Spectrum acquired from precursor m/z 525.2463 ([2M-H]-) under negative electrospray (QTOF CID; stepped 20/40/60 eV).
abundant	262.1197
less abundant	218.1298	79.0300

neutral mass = 263.1270
formula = C13H17N3O3
fragments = 262.1197 C13H16N3O3-, 218.1298 C12H16N3O-, 79.0300 C4H3N2-
smiles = O=C(O)CCC1CCCCN1C(=O)c1ccnnc1
name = 3-[1-(pyridazine-4-carbonyl)piperidin-2-yl]propanoic acid
